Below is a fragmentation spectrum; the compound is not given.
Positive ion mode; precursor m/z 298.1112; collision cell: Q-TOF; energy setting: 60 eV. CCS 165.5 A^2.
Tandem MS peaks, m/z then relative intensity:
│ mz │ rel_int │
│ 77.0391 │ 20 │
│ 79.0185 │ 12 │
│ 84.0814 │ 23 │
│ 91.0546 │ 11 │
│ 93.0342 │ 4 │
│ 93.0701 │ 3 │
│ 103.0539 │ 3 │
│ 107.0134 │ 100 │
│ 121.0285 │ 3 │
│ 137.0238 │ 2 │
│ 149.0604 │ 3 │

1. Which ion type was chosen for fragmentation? [M+H]+
2. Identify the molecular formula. C14H19NO4S
3. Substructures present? sulfonamide; benzene ring; piperidine
4. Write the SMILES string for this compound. O=S(=O)(c1ccc2c(c1)OCCCO2)N1CCCCC1
